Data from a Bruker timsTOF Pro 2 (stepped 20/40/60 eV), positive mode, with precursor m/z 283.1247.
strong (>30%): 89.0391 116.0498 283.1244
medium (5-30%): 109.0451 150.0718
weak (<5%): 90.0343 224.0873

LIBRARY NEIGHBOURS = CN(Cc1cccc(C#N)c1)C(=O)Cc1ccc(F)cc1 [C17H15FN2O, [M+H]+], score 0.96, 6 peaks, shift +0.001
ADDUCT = [M+H]+
FORMULA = C17H15FN2O
FRAGMENTS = 116.0498 C8H6N+; 109.0451 C7H6F+; 89.0391 C7H5+
NAME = N-[(3-cyanophenyl)methyl]-2-(2-fluorophenyl)-N-methylacetamide
SMILES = CN(Cc1cccc(C#N)c1)C(=O)Cc1ccccc1F
